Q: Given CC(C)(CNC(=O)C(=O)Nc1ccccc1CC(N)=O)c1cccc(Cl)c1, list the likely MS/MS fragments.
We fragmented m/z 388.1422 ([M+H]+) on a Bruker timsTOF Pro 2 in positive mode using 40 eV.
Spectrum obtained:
106.0657 79 C7H8N+
116.0501 35 C8H6N+
125.0159 385 C7H6Cl+
132.0451 131 C8H6NO+
134.0609 999 C8H8NO+
139.0315 32 C8H8Cl+
167.0629 30 C10H12Cl+
177.0666 51 C9H9N2O2+
210.0692 31 C11H13ClNO+
343.1222 24 C19H20ClN2O2+
